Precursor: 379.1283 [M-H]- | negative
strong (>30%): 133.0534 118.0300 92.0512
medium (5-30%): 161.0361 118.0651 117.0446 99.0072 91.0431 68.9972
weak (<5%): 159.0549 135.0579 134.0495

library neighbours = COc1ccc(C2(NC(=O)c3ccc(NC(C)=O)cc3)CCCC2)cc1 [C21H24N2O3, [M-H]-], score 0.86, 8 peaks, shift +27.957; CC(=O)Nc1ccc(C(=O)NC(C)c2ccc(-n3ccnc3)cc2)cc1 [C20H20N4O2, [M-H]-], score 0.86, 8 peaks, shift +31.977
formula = C19H19F3N2O3
name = 4-acetamido-N-({4-[(2,2,2-trifluoroethoxy)methyl]phenyl}methyl)benzamide
smiles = CC(=O)Nc1ccc(C(=O)NCc2ccc(COCC(F)(F)F)cc2)cc1
instrument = Bruker timsTOF Pro 2
collision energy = 60 eV
ccs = 204.2
